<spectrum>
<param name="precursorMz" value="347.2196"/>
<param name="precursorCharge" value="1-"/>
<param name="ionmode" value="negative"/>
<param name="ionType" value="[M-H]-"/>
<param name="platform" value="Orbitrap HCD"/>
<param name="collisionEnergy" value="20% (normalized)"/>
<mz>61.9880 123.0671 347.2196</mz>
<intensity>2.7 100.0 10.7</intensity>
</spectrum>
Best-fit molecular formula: C17H28N6O2. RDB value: 7. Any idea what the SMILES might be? O=C(NCC1(N2CCOCC2)CCCCC1)N1CCn2cnnc2C1.
